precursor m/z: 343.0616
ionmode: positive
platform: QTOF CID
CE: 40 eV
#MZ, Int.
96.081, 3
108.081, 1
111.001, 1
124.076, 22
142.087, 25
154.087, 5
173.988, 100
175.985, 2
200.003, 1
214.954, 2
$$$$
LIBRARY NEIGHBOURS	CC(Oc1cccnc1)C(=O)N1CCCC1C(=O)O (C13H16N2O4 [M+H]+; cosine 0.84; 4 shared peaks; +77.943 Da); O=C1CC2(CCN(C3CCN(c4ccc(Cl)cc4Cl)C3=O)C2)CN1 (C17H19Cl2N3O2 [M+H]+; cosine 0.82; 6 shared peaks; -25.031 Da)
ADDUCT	[M+H]+
CANDIDATE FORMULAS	C9H19ClF3N2O2PS (-0.7 ppm), C15H16Cl2N2O3 (+1.5 ppm), C7H17ClF2N4O5S (-9.7 ppm); 129 CHNOPSFCl formulas within 10 ppm
FORMULA	C15H16Cl2N2O3
SMILES	O=C(O)C1CCN(C2CCN(c3ccc(Cl)cc3Cl)C2=O)C1
